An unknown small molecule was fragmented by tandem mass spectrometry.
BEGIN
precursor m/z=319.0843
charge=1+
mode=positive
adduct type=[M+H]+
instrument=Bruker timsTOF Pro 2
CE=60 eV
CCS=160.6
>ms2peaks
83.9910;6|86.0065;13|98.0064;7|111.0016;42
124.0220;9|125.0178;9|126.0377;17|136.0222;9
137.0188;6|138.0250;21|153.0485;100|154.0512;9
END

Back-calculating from [M+H]+, 319.0843 - 1.0073 yields a neutral mass of 318.0770 Da.
Formula: C12H13F3N4OS, +2.5 ppm, RDBE 7 (one of 74 candidates at 10 ppm).
MS2 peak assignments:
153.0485 C7H9N2S+, loss of C5H5F3N2O
138.0250 C6H6N2S+, loss of C6H8F3N2O
126.0377 C6H8NS+, loss of C6H6F3N3O
124.0220 C6H6NS+, loss of C6H8F3N3O
111.0016 C4H3N2S+, loss of C8H11F3N2O
98.0064 C4H4NS+, loss of C8H10F3N3O
Give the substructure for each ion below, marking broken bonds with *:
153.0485 *C1CCCN1c1nccs1
138.0250 *CCCN(*)c1nccs1
111.0016 *CN(*)c1nccs1
This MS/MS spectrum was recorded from FC(F)(F)CCc1noc(C2CCCN2c2nccs2)n1, which has the formula C12H13F3N4OS.
